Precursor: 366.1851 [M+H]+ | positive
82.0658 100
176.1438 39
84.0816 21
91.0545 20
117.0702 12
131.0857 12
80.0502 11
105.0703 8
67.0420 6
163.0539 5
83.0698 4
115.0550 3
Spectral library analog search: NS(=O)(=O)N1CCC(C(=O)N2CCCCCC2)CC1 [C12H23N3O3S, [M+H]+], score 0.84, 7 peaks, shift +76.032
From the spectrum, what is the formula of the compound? C18H27N3O3S
What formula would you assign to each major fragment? 176.1438 C12H18N+; 131.0857 C10H11+; 117.0702 C9H9+; 105.0703 C8H9+; 91.0545 C7H7+; 84.0816 C5H10N+; 82.0658 C5H8N+; 80.0502 C5H6N+
Moieties: amide, sulfonamide, benzene ring, piperidine
Resolved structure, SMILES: NS(=O)(=O)N1CCC(C(=O)N2CCCC(c3ccccc3)CC2)CC1
Exam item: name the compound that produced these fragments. 4-(4-phenylazepane-1-carbonyl)piperidine-1-sulfonamide
Instrument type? Bruker timsTOF Pro 2
Energy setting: 60 eV
Collision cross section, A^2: 185.9
